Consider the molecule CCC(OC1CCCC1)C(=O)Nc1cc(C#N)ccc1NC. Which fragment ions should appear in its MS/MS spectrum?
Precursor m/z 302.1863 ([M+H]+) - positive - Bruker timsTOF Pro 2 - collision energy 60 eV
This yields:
Mass,Rel. Int. %,assignment
174.067,2,C9H8N3O+
158.072,16,C9H8N3+
148.088,21,C8H10N3+
147.080,2,
144.057,5,C8H6N3+
133.064,100,
131.061,9,C8H7N2+
121.077,2,C7H9N2+
119.061,3,C7H7N2+
117.046,2,C7H5N2+
106.053,9,
105.045,5,
104.050,3,C7H6N+
94.066,11,C6H8N+
77.039,4,C6H5+
CCS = 179.8
